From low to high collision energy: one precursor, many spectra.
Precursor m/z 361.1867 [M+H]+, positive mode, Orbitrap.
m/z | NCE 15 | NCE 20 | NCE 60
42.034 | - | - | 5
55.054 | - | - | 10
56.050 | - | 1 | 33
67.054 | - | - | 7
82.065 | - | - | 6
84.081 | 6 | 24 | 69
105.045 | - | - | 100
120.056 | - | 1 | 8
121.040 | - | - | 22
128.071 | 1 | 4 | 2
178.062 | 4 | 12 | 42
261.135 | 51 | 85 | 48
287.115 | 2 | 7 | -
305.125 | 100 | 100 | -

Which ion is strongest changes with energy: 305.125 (C14H17N4O4+) at the low end, 105.045 (C6H5N2+) at the high end.
FRAGMENTS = 305.125 C14H17N4O4+; 261.135 C13H17N4O2+; 178.062 C8H8N3O2+; 121.040 C6H5N2O+; 105.045 C6H5N2+; 84.081 C5H10N+; 56.050 C3H6N+
FORMULA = C18H24N4O4
SMILES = CC(C)(C)OC(=O)N1CCC(OCc2nc(-c3ccncc3)no2)CC1
NAME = 1-Piperidinecarboxylic acid, 4-[3-(4-pyridinyl)-1,2,4-oxadiazol-5-yl]methoxy]-, 1,1-dimethylethyl ester
